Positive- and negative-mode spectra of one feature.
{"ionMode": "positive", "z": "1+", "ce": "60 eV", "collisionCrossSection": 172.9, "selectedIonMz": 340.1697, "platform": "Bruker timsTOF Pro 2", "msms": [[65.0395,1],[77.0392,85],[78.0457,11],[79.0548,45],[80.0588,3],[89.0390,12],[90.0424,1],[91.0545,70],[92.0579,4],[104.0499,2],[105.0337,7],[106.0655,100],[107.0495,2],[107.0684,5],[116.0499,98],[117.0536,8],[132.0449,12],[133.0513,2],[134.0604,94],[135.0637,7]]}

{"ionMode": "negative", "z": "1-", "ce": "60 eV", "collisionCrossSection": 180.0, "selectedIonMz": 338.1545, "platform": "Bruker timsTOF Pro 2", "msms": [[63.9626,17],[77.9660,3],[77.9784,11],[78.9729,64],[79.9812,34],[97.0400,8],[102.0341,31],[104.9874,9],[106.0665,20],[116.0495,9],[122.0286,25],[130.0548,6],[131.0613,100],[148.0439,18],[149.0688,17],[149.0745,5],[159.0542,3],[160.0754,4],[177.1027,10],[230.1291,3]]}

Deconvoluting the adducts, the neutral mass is 339.1624 from 340.1697 as [M+H]+, 339.1618 from 338.1545 as [M-H]-.
formula	C16H25N3O3S
fragments	from the [M+H]+ precursor, 134.0604 C8H8NO+; 116.0499 C8H6N+; 106.0655 C7H8N+; 91.0545 C7H7+; 77.0392 C6H5+
smiles	CCCS(=O)(=O)NC1CCN(C(=O)c2ccccc2NC)CC1
